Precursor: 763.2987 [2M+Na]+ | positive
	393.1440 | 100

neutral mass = 370.1542
formula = C21H18N6O
instrument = Bruker timsTOF Pro 2
collision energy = 60 eV
ccs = 288.5
